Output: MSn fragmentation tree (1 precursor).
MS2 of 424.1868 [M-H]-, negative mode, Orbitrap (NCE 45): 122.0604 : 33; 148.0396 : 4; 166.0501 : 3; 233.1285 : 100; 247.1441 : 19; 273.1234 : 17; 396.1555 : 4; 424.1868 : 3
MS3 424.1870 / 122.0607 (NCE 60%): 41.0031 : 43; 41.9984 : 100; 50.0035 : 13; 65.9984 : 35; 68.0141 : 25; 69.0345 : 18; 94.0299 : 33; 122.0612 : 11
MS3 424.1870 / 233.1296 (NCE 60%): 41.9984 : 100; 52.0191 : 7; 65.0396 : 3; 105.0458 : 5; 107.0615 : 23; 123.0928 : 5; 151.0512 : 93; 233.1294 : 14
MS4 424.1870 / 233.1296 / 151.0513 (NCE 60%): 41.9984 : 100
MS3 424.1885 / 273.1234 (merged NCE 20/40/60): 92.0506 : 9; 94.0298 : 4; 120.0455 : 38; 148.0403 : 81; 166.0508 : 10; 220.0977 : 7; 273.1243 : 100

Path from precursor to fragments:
C23H26N3O5-, minus C16H18N2O4 gives C7H8NO-
C23H26N3O5-, minus C10H9NO3 gives C13H17N2O2-, minus C6H10 gives C7H7N2O2-
C23H26N3O5-, minus C8H9NO2 gives C15H17N2O3-
1. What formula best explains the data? C23H27N3O5
2. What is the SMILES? O=C(Cn1c2c(c(=O)n(C3CCCCC3)c1=O)CCC2)Nc1ccc2c(c1)OCCO2
